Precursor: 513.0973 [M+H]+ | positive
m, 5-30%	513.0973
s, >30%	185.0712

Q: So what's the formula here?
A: C22H20ClF3N4O3S
Q: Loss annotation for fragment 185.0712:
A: C11H12ClF3N2O2S
Q: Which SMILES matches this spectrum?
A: Cc1ccnn1-c1ccc(C(=O)N2CCN(S(=O)(=O)c3ccc(Cl)c(C(F)(F)F)c3)CC2)cc1
Q: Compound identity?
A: Smurf1-IN-A01
Q: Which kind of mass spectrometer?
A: Orbitrap ID-X
Q: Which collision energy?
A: NCE 20%
